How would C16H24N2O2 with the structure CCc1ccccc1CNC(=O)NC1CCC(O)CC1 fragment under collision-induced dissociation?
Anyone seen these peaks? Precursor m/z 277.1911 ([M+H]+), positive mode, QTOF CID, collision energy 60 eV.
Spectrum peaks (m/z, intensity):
77.040 23 C6H5+
79.055 9 C6H7+
91.055 100 C7H7+
93.071 9 C7H9+
103.055 28 C8H7+
104.063 21 C8H8+
115.055 22 C9H7+
116.064 3 C9H8+
117.071 42 C9H9+
119.086 38 C9H11+
Ion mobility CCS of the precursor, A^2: 169.4
